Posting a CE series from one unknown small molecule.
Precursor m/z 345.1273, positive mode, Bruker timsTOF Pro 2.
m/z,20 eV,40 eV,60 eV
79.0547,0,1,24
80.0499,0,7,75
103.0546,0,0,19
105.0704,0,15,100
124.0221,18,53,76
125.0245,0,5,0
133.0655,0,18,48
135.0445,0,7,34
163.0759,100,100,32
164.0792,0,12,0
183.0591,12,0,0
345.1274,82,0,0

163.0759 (C10H11O2+) is most intense at low collision energy but is overtaken by 105.0704 (C8H9+) at high collision energy.
1. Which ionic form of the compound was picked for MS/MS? [M+H]+
2. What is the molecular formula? C18H20N2O3S
3. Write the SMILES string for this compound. CC(C)(NC(=O)CSCc1ccncc1)c1ccc2c(c1)OCO2
